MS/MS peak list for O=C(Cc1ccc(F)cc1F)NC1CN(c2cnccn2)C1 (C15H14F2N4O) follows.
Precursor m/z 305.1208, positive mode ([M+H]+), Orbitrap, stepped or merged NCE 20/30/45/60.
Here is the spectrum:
minor (<5%): 56.049 [C3H6N+],133.064,80.049 [C5H6N+],96.056 [C4H6N3+],135.056 | intermediate (5-30%): 107.060 [C6H7N2+],108.056 [C5H6N3+],127.036 [C7H5F2+],81.045 [C4H5N2+],97.040 [C4H5N2O+],151.098 [C7H11N4+] | dominant (>30%): 134.071 [C7H8N3+],305.121 [C15H15F2N4O+]
